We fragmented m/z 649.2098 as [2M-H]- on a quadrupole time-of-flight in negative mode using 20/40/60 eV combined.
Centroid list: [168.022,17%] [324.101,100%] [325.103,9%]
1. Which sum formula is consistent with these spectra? C16H20ClNO4
2. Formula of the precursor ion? C32H39Cl2N2O8-
3. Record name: 3-[(3-chloro-5-methylphenyl)formamido]-2-(oxan-4-yl)propanoic acid
4. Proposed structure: Cc1cc(Cl)cc(C(=O)NCC(C(=O)O)C2CCOCC2)c1
